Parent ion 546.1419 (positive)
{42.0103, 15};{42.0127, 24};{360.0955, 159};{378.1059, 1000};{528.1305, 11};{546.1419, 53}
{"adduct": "[M+H]+", "formula": "C25H22F3N5O4S", "class": "Pyrazolylpyridines", "smiles": "O=C(NCc1ccc(S(C)(=O)=O)cn1)c1cc(-c2ccnn2C)c(C)n(-c2cccc(C(F)(F)F)c2)c1=O", "instrument": "Orbitrap ID-X", "collision_energy": "30% (normalized)"}
